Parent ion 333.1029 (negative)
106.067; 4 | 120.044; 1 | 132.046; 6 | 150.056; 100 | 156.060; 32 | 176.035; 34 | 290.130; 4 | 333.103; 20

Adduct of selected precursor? [M-H]-. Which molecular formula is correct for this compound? C15H18N4O3S. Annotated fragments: 176.035 C9H6NO3-; 156.060 C6H10N3S-; 150.056 C8H8NO2-; 132.046 C8H6NO-; 106.067 C7H8N-. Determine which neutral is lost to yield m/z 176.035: C6H11N3S. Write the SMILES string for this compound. CC(C)(C)c1nnc(NC(=O)NCc2cccc(C(=O)O)c2)s1. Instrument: Bruker timsTOF Pro 2. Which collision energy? 20 eV. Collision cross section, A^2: 177.9.
